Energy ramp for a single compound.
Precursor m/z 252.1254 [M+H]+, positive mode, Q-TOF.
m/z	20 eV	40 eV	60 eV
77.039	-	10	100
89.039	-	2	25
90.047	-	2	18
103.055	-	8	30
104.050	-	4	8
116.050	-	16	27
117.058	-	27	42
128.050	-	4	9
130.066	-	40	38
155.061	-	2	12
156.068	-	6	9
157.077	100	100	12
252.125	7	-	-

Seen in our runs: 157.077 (C10H9N2+) tops the low-energy scan, 77.039 (C6H5+) tops the high-energy scan.
FORMULA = C14H13N5
SMILES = c1ccc(-n2ccc(CNc3cnccn3)n2)cc1
NAME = N-[(1-phenyl-1H-pyrazol-3-yl)methyl]pyrazin-2-amine
